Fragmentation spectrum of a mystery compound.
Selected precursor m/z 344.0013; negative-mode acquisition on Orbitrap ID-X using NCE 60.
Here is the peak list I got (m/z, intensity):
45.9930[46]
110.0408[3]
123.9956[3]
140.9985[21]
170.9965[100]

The [M+Cl]- assignment implies a neutral mass of 344.0013 - 34.9694 = 309.0319 Da.
Mass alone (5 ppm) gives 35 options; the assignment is C13H9ClFN3O3, error +0.8 ppm, RDBE 10.
Breaking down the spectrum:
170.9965 C6H4ClN2O2-, loss of C7H5ClFNO
123.9956 C6H3ClN-, loss of C7H6ClFN2O3
110.0408 C6H5FN-, loss of C7H4Cl2N2O3
45.9930 NO2-, loss of C13H9Cl2FN2O
Annotated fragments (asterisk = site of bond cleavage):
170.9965 *Nc1ccc(Cl)c([N+](=O)[O-])c1
123.9956 *Nc1ccc(Cl)c(*)c1
110.0408 *Nc1ccc(F)cc1
Final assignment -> DTHIB, C13H9ClFN3O3, c1c(NC(=O)Nc2ccc(F)cc2)ccc(Cl)c1[N+](=O)[O-]
